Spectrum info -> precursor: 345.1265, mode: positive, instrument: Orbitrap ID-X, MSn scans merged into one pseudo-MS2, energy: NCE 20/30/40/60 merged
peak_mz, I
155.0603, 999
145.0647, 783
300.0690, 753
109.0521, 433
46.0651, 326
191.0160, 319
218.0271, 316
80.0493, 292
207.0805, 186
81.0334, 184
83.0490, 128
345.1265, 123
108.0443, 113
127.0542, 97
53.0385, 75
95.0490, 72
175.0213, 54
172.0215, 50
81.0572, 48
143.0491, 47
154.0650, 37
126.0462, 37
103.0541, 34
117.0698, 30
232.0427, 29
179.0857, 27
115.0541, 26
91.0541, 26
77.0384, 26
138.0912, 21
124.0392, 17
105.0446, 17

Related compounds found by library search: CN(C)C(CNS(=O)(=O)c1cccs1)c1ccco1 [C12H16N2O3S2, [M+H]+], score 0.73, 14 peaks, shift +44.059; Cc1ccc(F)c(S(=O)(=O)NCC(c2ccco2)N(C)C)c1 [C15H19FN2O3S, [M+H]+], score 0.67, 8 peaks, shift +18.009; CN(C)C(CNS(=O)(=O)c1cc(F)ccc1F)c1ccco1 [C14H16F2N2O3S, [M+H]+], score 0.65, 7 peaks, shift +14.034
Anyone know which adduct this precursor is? [M+H]+
Composition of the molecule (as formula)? C18H20N2O3S
Interpreted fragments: 300.0690 C16H14NO3S+; 109.0521 C6H7NO+; 46.0651 C2H8N+
Losses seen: C2H7N (dimethylamine or ethylamine) to 300.0690
Proposed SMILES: CN(C)C(CNS(=O)(=O)c1ccc2ccccc2c1)c1ccco1
